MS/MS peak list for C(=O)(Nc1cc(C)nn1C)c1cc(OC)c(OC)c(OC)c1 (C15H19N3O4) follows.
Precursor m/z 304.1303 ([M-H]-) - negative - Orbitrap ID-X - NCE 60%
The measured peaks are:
49.0078 17
81.0339 26
109.0289 30
120.0084 25
135.0318 35
137.0236 77
175.0742 19
202.0612 21
230.0562 45
256.0718 18 C13H10N3O3-
259.0587 100
274.0823 76 C13H12N3O4-
